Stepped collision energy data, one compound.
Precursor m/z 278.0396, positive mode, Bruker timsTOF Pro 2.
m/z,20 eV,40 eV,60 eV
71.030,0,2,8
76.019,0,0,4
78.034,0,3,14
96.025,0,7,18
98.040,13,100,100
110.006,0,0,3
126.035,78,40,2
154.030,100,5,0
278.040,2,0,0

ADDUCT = [M+H]+
FRAGMENTS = 126.035 C6H5FNO+; 98.040 C5H5FN+; 96.025 C5H3FN+; 78.034 C5H4N+
FORMULA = C12H8FN3O2S
SMILES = O=c1ccc(F)cn1Cc1nc(-c2ccsc2)no1
